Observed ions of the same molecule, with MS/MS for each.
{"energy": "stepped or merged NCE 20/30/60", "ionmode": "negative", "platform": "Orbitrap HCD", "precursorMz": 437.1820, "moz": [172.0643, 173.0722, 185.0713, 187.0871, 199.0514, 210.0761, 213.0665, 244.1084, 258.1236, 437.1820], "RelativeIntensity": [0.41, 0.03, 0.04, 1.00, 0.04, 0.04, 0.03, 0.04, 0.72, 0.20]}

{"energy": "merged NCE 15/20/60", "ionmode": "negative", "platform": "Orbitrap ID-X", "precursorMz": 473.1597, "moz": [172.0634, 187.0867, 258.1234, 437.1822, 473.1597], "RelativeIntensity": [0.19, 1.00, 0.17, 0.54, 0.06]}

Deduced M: 438.1893 from 437.1820 as [M-H]-; 438.1903 from 473.1597 as [M+Cl]-.
Formula: C23H26N4O5
Fragments: from the [M+Cl]- precursor, 437.1822 C23H25N4O5-
Name: 3-(4-{[(3,5-DIMETHOXYPHENYL)CARBAMOYL]METHYL}-3-OXO-3,4-DIHYDROQUINOXALIN-2-YL)-N-ETHYLPROPANAMIDE
Smiles: c1(OC)cc(NC(=O)Cn2c(=O)c(CCC(=O)NCC)nc3ccccc32)cc(OC)c1
